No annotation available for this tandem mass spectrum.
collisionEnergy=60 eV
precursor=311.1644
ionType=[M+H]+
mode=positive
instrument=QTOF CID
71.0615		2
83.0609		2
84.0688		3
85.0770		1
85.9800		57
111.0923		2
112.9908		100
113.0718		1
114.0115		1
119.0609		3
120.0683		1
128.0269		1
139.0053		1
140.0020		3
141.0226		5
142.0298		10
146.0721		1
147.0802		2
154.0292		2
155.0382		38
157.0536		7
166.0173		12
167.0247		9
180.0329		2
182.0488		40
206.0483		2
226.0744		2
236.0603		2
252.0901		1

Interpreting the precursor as [M+H]+ gives M = 311.1644 - 1.0073, i.e. 310.1571 Da.
Even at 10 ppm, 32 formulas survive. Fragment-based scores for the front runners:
C13H22N6OS -1.5 ppm, 74%
C15H23ClN4O +3.5 ppm, 92%
C14H23N4O2P +4.1 ppm, 93%
C13H19FN6O2 +5.7 ppm, 74%
Tied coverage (C15H23ClN4O / C14H23N4O2P). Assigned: C15H23ClN4O | +3.5 ppm | RDBE 6
MS2 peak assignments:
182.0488 C8H9ClN3+, loss of C7H15NO
166.0173 C7H5ClN3+, loss of C8H19NO
157.0536 C7H10ClN2+, loss of C8H14N2O
155.0382 C7H8ClN2+, loss of C8H16N2O
141.0226 C6H6ClN2+, loss of C9H18N2O
112.9908 C4H2ClN2+, loss of C11H22N2O
Our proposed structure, CC(C)c1ncc(Cl)c(C(=O)N2CCN(C(C)C)CC2)n1, matches the formula C15H23ClN4O.
